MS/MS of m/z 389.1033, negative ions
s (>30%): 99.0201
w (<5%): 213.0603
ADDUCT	[M+HCOO]-
NEUTRAL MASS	344.1051
FORMULA	C14H18ClFN4O3
NAME	{1-[4-(2-chloro-4-fluorophenyl)piperazin-1-yl]-3-hydroxy-1-oxopropan-2-yl}urea
SMILES	NC(=O)NC(CO)C(=O)N1CCN(c2ccc(F)cc2Cl)CC1
INSTRUMENT	Bruker timsTOF Pro 2
COLLISION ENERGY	40 eV
CCS	183.1
